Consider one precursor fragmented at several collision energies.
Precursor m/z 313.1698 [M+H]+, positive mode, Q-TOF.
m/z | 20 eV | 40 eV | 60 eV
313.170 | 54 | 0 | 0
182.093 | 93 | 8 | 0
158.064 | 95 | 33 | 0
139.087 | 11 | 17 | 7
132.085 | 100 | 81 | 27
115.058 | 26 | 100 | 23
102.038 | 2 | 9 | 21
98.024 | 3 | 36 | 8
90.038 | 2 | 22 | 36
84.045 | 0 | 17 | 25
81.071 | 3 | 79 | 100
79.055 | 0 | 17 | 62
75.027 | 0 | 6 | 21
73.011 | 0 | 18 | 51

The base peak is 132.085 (C6H14NS+) when the collision energy is low and 81.071 (C6H9+) when it is high.
{"fragments": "182.093 C8H12N3O2+; 158.064 C7H12NOS+; 139.087 C7H11N2O+; 132.085 C6H14NS+; 115.058 C6H11S+; 102.038 C4H8NS+; 90.038 C3H8NS+; 84.045 C4H6NO+", "formula": "C14H24N4O2S", "name": "2,6-dimethyl-N-{2-[3-(propan-2-yl)-1,2,4-oxadiazol-5-yl]ethyl}thiomorpholine-4-carboxamide", "smiles": "CC1CN(C(=O)NCCc2nc(C(C)C)no2)CC(C)S1"}
